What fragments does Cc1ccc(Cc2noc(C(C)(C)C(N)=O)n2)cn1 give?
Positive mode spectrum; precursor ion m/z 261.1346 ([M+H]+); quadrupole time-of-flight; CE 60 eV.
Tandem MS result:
masses = [77.0386,78.0339,79.0544,80.0495,92.0495,93.0576,106.0655,107.0731,117.0451,118.0528,118.0651,131.0607,132.0683,133.0764,149.0716,216.1139];
heights = [28,2,15,3,15,20,56,51,7,3,3,3,13,100,10,4];
